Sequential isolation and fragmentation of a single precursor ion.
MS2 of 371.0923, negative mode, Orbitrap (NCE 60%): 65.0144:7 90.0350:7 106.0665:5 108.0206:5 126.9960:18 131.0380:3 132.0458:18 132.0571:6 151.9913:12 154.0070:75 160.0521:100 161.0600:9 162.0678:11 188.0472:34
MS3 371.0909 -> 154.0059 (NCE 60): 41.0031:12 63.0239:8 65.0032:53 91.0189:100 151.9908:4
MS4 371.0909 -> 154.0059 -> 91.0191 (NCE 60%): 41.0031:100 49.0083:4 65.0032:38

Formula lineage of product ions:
C18H16ClN4O3- -(C11H11N3O2)-> C7H5ClNO- -(CH2ClN)-> C6H3O-
Ion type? [M-H]-
What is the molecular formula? C18H17ClN4O3
Which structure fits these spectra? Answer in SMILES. Cc1nc2cc[nH]n2c(=O)c1CC(=O)NC1CCOc2c(Cl)cccc21
